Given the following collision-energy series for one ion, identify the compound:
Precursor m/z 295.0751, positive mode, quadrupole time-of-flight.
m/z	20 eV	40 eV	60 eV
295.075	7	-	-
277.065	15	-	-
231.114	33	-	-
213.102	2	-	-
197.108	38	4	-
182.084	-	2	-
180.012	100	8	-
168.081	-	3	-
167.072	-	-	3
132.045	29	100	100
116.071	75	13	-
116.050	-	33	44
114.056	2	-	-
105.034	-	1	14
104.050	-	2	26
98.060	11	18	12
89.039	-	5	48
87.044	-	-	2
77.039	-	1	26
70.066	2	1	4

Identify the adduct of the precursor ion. [M+H]+. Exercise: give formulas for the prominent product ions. 277.065 C13H13N2O3S+; 180.012 C8H6NO2S+; 116.071 C5H10NO2+; 116.050 C8H6N+; 98.060 C5H8NO+; 77.039 C6H5+. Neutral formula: C13H14N2O4S. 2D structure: O=C(O)C1CCN(S(=O)(=O)c2c[nH]c3ccccc23)C1.
